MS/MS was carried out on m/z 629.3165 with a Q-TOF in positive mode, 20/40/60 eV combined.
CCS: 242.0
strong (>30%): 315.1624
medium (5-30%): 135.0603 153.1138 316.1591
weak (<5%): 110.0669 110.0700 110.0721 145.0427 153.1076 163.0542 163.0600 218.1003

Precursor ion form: [2M+H]+
Which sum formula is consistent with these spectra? C17H19FN4O
Q: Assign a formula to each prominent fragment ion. 153.1138 C7H13N4+; 135.0603 C9H8F+
Substructures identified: amide, benzene ring, aryl fluoride
Give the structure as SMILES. c1cc(F)ccc1C1CC1C(=O)N1CCn2c(CC)nnc2C1
